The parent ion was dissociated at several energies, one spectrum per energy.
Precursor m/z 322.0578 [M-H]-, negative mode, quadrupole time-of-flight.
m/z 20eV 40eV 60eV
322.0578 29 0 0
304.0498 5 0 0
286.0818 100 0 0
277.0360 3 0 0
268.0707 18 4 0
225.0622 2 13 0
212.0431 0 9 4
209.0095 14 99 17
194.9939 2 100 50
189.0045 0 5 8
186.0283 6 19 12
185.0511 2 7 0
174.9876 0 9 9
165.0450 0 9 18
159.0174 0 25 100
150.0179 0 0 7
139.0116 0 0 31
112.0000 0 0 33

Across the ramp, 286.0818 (C12H11F3N3O2-) is the base peak at the low end and 159.0174 (C6H2F3N2-) at the high end.
1. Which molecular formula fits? C12H13ClF3N3O2
2. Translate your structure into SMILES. NC(=O)C1(O)CCCN(c2ncc(C(F)(F)F)cc2Cl)C1
